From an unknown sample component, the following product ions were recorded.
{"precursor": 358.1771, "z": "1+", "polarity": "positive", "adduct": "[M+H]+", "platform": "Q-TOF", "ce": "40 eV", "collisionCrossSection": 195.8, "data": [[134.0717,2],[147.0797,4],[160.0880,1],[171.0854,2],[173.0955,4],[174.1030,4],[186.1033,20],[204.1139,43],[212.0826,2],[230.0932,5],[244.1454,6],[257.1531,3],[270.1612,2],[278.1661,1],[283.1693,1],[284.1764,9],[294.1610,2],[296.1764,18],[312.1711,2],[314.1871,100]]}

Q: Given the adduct [M+H]+, what is the neutral mass? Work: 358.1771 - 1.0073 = 357.1698 Da.
Q: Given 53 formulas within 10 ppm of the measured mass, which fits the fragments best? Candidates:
C16H24FN3O5 -0.5 ppm, 99%
C12H23N9O2S +0.8 ppm, 99%
C17H28NO5P -1.9 ppm, 98%
C19H23N3O4 +2.7 ppm, 99%
C12H20FN9O3 +7.0 ppm, 100%
Candidate C19H23N3O4 preferred (+2.7 ppm, RDBE 10); candidates such as C12H20FN9O3 achieve the same coverage only with more heteroatom kinds.
Which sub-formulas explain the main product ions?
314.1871 C18H24N3O2+, loss of carbon dioxide (CO2)
296.1764 C18H22N3O+, loss of CH2O3
284.1764 C17H22N3O+, loss of C2H2O3
244.1454 C14H18N3O+, loss of C5H6O3
230.0932 C12H12N3O2+, loss of C7H12O2
204.1139 C11H14N3O+, loss of C8H10O3
186.1033 C11H12N3+, loss of C8H12O4
174.1030 C10H12N3+, loss of C9H12O4
Structural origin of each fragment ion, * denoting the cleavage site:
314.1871 *C(C(=O)Nc1ccc2[nH]c(C3CCCO3)nc2c1)C1CCCC1
244.1454 *c1nc2cc(NC(=O)C(*)C3CCCC3)ccc2[nH]1
230.0932 *C(=O)Nc1ccc2[nH]c(C3CCCO3)nc2c1
204.1139 *Nc1ccc2[nH]c(C3CCCO3)nc2c1
It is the C19H23N3O4 compound drawn as O=C(O)C(C(=O)Nc1ccc2[nH]c(C3CCCO3)nc2c1)C1CCCC1.
